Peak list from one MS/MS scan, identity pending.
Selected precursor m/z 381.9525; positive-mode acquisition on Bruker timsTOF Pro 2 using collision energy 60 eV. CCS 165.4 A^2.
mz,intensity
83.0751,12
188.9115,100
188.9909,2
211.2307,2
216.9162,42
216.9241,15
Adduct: [M+H]+
Neutral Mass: 380.9437
Precursor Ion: C12H14BrClNO4S+
Fragments: 188.9115 C6H3BrCl+
Formula: C12H13BrClNO4S
Rdbe: 6
Groups: carboxylic acid, sulfonamide, benzene ring, piperidine, aryl chloride, aryl bromide
Smiles: O=C(O)C1CCCN(S(=O)(=O)c2cc(Cl)ccc2Br)C1
